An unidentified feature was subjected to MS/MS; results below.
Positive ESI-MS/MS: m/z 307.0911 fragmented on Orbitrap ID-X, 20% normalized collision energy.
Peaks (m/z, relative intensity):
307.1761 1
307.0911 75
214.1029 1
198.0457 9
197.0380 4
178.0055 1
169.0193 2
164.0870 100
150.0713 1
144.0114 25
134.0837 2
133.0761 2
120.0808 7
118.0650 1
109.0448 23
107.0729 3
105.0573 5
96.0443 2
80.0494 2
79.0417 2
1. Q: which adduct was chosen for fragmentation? [M+H]+
2. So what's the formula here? C15H15FN2O2S
3. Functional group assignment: sulfonamide; benzene ring; pyridine; aryl fluoride
4. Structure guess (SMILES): O=S(=O)(c1cccnc1)N(Cc1ccc(F)cc1)C1CC1
